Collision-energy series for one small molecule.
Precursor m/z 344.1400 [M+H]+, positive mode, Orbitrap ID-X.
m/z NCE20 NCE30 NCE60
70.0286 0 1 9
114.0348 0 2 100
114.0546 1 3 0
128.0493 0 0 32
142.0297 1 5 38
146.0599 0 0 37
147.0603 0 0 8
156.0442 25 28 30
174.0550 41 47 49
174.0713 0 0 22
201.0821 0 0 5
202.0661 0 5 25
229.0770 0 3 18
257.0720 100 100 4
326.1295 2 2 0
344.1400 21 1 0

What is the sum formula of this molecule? C18H18FN3O3
Assigned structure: Cc1ccc(NC(=O)c2ccc(F)cn2)cc1C(=O)N1CCOCC1
